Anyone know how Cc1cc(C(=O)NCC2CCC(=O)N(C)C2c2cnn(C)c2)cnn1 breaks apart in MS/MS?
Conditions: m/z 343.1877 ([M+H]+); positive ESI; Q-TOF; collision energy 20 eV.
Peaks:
strong (>30%): 206.129 [C11H16N3O+]
medium (5-30%): 133.076 [C8H9N2+] 150.067 [C7H8N3O+] 175.086 [C10H11N2O+] 194.129 [C10H16N3O+] 343.189 [C17H23N6O2+]
Collision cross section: 185.1
